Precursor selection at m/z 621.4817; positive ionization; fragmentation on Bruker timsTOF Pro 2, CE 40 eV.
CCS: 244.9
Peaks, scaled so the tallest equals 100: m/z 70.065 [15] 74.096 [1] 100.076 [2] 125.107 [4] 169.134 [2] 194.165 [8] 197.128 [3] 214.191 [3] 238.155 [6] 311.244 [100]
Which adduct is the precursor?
[2M+H]+
Top-ranked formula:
C16H30N4O2
Main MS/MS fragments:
311.244 C16H31N4O2+; 238.155 C12H20N3O2+; 194.165 C11H20N3+; 125.107 C7H13N2+; 70.065 C4H8N+
List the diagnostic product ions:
70.065 = pyrrolinium (proline/pyrrolidine immonium)
Number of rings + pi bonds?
4
Deduced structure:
CCN(CC)C(=O)N1CCCC(CNC(=O)C2CCCN2)C1
